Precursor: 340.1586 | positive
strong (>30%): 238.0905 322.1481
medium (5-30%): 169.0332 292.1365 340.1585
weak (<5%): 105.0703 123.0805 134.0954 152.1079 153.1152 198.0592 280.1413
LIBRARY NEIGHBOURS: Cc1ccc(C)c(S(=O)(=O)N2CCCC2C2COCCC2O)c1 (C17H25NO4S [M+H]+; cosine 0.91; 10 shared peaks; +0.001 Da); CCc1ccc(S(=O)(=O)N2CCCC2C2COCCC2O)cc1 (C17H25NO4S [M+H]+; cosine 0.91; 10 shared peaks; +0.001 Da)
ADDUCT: [M+H]+
CANDIDATE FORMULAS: C18H21N5S (-1.3 ppm), C19H27Cl2N (-2.2 ppm), C17H25NO4S (+2.6 ppm), C10H19F6N5O (+5.7 ppm); 42 CHNOPSFCl formulas within 10 ppm
FORMULA: C17H25NO4S
FRAGMENTS: 322.1481 C17H24NO3S+, 238.0905 C12H16NO2S+, 169.0332 C8H9O2S+
SMILES: c1c(CC)cccc1S(=O)(=O)N1CCCC1C1COCCC1O
INSTRUMENT: Bruker timsTOF Pro 2
COLLISION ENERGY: 20 eV
CCS: 175.1
